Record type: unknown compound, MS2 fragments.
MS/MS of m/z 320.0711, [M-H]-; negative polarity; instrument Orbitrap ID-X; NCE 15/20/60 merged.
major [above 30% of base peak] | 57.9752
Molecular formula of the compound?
C14H15N3O4S
Candidate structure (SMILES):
COc1ccc(OC)c(-c2cc(=O)[nH]c(=S)n2CC(N)=O)c1
